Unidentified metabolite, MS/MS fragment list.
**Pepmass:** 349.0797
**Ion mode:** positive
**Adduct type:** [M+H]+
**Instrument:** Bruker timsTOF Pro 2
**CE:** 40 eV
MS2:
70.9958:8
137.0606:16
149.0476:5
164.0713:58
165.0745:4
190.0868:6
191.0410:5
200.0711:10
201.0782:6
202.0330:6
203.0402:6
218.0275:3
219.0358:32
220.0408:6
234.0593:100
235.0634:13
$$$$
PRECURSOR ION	C15H17N4O2S2+
FRAGMENTS	234.0593 C12H12NO2S+; 202.0330 C11H8NOS+; 137.0606 C8H9O2+
FORMULA	C15H16N4O2S2
RDBE	10
SMILES	COc1cccc(-c2nc(CSc3nnc(C)[nH]3)cs2)c1OC
